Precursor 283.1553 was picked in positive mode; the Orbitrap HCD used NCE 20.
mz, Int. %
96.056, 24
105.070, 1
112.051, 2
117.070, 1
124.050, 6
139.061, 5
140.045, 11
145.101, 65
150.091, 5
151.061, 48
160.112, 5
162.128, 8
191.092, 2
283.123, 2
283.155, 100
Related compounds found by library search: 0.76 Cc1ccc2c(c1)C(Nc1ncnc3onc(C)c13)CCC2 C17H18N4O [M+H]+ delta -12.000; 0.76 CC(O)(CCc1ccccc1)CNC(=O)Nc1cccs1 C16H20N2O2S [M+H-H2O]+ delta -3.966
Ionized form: [M+H]+
Which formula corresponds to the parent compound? C16H18N4O
Best-matching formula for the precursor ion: C16H19N4O+
Structure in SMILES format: Cc1ccccc1C1CCN(C(=O)c2nccnc2N)C1
